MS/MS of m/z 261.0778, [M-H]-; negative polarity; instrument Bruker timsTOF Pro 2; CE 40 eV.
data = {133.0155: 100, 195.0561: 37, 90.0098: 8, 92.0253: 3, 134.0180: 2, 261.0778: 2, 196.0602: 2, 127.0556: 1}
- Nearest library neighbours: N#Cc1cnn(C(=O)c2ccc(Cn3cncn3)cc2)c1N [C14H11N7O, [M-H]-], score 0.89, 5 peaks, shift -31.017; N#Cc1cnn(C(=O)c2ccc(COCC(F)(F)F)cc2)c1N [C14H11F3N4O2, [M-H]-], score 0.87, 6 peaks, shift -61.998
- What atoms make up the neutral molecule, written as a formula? C15H10N4O
- RDB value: 13
- Connectivity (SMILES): N#Cc1cnn(C(=O)c2ccc3ccccc3c2)c1N
